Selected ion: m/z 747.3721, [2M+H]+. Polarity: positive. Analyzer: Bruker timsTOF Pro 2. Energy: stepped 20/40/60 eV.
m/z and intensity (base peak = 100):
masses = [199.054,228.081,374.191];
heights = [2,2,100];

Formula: C20H27N3O2S
Groups: sulfonamide, benzene ring, pyrrolidine, imidazole
Smiles: CCc1ccc(C2CCN(S(=O)(=O)c3cn4c(n3)CCCC4C)C2)cc1
